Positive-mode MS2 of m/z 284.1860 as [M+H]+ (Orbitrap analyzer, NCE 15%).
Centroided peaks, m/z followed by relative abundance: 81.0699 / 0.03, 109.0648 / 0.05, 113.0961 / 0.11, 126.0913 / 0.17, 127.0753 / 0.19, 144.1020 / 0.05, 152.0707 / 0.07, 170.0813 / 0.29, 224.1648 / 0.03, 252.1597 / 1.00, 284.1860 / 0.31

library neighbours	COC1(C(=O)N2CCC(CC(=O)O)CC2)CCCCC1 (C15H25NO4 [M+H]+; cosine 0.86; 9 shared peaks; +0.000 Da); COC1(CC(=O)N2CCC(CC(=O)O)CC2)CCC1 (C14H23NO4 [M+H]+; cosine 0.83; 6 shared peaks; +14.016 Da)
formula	C15H25NO4
fragments	252.1597 C14H22NO3+, 170.0813 C8H12NO3+, 152.0707 C8H10NO2+, 144.1020 C7H14NO2+, 127.0753 C7H11O2+, 126.0913 C7H12NO+, 113.0961 C7H13O+, 109.0648 C7H9O+
smiles	COC1(C(=O)NC2CCC(C(=O)O)CC2)CCCCC1
